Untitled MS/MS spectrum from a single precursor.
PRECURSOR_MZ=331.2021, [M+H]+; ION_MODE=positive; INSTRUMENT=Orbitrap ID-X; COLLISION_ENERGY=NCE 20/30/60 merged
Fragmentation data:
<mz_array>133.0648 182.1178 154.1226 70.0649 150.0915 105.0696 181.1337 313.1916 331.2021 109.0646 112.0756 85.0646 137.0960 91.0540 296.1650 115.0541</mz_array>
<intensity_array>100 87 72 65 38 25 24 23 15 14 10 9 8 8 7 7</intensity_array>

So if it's [M+H]+, the molecule itself is 331.2021 - 1.0073 = 330.1948 Da.
The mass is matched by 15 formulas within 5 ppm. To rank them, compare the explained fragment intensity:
C12H26N8OS -0.6 ppm, 99%
C19H26N2O3 +1.5 ppm, 99%
C13H27N6O2P +4.6 ppm, 92%
C16H27FN2O4 -2.0 ppm, 77%
C14H27ClN6O +4.0 ppm, 60%
Coverage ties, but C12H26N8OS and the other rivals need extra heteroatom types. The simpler C19H26N2O3 is right (+1.5 ppm; RDBE 8).
Candidate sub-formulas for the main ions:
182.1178 C10H16NO2+, loss of C9H11NO
181.1337 C10H17N2O+, loss of C9H10O2
154.1226 C9H16NO+, loss of C10H11NO2
150.0915 C9H12NO+, loss of C10H15NO2
133.0648 C9H9O+, loss of C10H18N2O2
105.0696 C8H9+, loss of C11H18N2O3
70.0649 C4H8N+, loss of C15H19NO3
Bond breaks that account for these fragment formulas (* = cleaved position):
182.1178 *C(=O)C1(N)C2CCCOC2C1(C)C
154.1226 *C1(N)C2CCCOC2C1(C)C
150.0915 *NC1c2ccccc2CC1O
133.0648 *C1c2ccccc2CC1O
With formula C19H26N2O3, the structure that explains the spectrum is CC1(C)C2OCCCC2C1(N)C(=O)NC1c2ccccc2CC1O.
